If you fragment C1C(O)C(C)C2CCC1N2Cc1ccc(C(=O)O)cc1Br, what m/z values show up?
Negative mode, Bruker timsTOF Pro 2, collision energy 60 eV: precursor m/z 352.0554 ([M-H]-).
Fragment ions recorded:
strong (>30%):
78.9177 107.0484 122.0725
CCS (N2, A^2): 193.2
